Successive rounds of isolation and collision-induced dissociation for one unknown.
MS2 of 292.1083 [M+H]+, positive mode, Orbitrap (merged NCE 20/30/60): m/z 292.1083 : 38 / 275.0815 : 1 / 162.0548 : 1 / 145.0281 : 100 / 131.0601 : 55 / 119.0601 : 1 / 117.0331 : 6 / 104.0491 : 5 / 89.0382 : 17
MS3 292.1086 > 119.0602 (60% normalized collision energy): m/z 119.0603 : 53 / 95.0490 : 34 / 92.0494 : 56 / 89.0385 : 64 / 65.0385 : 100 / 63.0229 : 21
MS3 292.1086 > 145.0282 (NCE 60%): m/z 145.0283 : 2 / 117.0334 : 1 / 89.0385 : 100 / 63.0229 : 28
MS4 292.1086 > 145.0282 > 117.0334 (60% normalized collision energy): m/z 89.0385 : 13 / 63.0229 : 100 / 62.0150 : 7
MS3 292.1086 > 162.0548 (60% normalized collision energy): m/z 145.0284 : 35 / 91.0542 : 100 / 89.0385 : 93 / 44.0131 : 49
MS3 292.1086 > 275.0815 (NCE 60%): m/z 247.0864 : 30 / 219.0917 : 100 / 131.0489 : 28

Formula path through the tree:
C17H14N3O2+ -(C10H7NO2)-> C7H7N2+
C17H14N3O2+ -(C8H9N3)-> C9H5O2+ -(CO)-> C8H5O+
C17H14N3O2+ -(C8H6N2)-> C9H8NO2+
C17H14N3O2+ -(H3N)-> C17H11N2O2+
Formula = C17H13N3O2
Smiles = o1cc(C(=O)NCc2nc3ccccc3[nH]2)c2ccccc12
